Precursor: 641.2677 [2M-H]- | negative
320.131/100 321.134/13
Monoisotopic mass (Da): 321.1376
MolecularFormula: C17H20FNO4
MS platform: Bruker timsTOF Pro 2
Which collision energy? 20 eV
CCS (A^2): 243.9
